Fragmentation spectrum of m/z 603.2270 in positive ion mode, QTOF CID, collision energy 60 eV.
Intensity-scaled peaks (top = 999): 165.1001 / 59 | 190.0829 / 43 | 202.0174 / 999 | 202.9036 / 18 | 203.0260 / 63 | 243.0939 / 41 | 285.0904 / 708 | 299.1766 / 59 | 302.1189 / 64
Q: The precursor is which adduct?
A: [2M+H]+
Q: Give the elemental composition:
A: C12H19N3O4S
Q: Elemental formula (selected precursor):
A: C24H39N6O8S2+
Q: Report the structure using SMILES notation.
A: CNS(=O)(=O)c1cc(C(=O)N2CCCC(N)C2)c(C)o1
